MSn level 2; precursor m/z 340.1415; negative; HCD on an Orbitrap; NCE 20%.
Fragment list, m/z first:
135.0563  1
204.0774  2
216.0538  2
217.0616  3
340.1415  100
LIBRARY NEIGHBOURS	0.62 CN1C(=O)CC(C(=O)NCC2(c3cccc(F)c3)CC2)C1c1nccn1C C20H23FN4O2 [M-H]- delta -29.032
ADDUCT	[M-H]-
NEUTRAL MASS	341.1488
CANDIDATE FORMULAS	C17H19N5O3 (0.0 ppm), C17H27NO2S2 (+1.3 ppm), C13H23F3N3O2P (+2.3 ppm), C10H25ClN7O2P (-2.4 ppm), C14H20FN5O4 (-3.4 ppm); 22 CHNOPSFCl formulas within 5 ppm
FORMULA	C17H19N5O3
SMILES	c1cc(C2C(C(=O)Nc3cccc(C(N)=O)c3)CC(=O)N2C)n(C)n1
